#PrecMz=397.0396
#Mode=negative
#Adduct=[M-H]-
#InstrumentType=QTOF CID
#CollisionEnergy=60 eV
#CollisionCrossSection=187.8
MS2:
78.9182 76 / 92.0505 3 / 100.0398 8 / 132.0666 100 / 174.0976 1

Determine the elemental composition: C16H19BrN2O5
Major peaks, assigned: 132.0666 C5H10NO3-; 100.0398 C4H6NO2-; 78.9182 Br-
Which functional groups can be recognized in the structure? carboxylic acid, amide, lactam, methoxy, benzene ring, aryl bromide
Structure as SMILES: COCCN(CC(=O)O)C(=O)C1CCN(c2ccccc2Br)C1=O
